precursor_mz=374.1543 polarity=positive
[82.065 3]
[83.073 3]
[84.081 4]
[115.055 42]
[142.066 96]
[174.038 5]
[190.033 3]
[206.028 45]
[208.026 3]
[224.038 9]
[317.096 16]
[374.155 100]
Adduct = [M+H]+
Formula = C19H23N3O3S
Precursor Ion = C19H24N3O3S+
Diagnostic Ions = 84.081 = tetrahydropyridinium (piperidine type)
Smiles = Cc1cnc2c(S(=O)(=O)N3CCCC(C(=O)NC4CC4)C3)cccc2c1
Instrument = Bruker timsTOF Pro 2
Collision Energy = stepped 20/40/60 eV
Ccs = 182.7
